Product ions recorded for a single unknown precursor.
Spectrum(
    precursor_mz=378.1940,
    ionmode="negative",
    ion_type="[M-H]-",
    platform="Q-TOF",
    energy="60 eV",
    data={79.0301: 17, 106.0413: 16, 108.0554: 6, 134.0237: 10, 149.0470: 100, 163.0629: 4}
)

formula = C21H25N5O2
groups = amide; benzene ring; pyrazole; pyrimidine
smiles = Cn1ncc2c(=O)n(CC(=O)NC3CC(C)(C)CCc4ccccc43)cnc21
